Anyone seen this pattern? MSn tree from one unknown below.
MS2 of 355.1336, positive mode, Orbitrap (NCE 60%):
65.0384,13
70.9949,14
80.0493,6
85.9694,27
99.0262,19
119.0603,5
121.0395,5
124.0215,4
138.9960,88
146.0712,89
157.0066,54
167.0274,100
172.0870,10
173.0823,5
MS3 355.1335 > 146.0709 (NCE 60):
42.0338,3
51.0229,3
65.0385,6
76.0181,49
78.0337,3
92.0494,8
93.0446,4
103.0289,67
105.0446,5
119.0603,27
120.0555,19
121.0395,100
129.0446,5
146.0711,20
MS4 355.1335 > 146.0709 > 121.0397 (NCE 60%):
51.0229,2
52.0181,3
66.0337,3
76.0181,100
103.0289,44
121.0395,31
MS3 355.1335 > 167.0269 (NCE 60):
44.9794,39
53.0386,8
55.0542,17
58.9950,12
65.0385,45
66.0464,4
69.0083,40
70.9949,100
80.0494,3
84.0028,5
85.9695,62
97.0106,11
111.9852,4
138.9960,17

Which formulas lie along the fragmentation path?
C17H19N6OS+ -(C9H11N3OS)-> C8H8N3+
C17H19N6OS+ -(C10H12N4)-> C7H7N2OS+
1. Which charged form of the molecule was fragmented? [M+H]+
2. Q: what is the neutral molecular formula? C17H18N6OS
3. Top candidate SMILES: N#Cc1ccc(N2CCN(C(=O)Nc3nc(C4CC4)cs3)CC2)nc1
